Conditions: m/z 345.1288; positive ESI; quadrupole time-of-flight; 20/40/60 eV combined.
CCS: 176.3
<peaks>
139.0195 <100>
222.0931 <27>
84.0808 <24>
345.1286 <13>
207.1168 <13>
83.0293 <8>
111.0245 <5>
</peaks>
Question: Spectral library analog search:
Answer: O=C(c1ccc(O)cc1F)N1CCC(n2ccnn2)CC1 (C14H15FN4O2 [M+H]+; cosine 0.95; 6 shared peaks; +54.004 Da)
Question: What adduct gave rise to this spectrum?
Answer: [M+H]+
Question: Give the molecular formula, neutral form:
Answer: C15H21FN2O4S
Question: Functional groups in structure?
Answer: amide; phenol; sulfonamide; benzene ring; piperidine; aryl fluoride
Question: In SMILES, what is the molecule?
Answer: CCS(=O)(=O)N(C)C1CCN(C(=O)c2ccc(O)cc2F)CC1
